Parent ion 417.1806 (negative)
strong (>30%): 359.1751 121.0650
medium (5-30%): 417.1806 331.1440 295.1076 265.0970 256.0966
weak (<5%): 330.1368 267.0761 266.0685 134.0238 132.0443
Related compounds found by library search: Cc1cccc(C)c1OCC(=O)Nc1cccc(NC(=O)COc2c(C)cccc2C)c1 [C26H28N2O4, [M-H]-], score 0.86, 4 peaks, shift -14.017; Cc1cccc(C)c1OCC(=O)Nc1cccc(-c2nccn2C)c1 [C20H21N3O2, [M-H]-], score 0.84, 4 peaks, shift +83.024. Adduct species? [M-H]-. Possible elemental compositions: C16H32ClFN2O7 (-0.8 ppm), C22H30ClF3O2 (-1.8 ppm), C23H28F2N2OS (-2.8 ppm), C25H26N2O4 (-3.3 ppm), C15H30ClF3N6S (-3.5 ppm); 68 CHNOPSFCl formulas within 5 ppm. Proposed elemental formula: C25H26N2O4. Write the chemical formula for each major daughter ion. 359.1751 C23H23N2O2-; 331.1440 C21H19N2O2-; 295.1076 C17H15N2O3-; 266.0685 C15H10N2O3-; 265.0970 C16H13N2O2-; 121.0650 C8H9O-. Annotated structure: CCOc1ccccc1NC(=O)c1cccc(NC(=O)COc2c(C)cccc2C)c1. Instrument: Orbitrap ID-X. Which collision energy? NCE 30.
